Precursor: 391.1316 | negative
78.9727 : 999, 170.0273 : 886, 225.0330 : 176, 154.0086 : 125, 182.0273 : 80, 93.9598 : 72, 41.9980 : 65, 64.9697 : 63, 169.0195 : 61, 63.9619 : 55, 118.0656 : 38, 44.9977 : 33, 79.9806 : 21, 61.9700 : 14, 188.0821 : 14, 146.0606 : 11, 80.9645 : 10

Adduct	[M+HCOO]-
Neutral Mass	346.1351
Candidate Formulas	C15H26ClF3OS (-3.2 ppm), C10H23FN4O6S (+3.4 ppm), C18H22N2O3S (-5.0 ppm); 37 CHNOPSFCl formulas within 5 ppm
Formula	C18H22N2O3S
Fragments	225.0330 C9H9N2O3S-, 170.0273 C7H8NO2S-, 78.9727 HNO2S-
Smiles	CCC(C(=O)NCCc1ccc(S(N)(=O)=O)cc1)c1ccccc1
Instrument	Orbitrap ID-X
Collision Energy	NCE 60
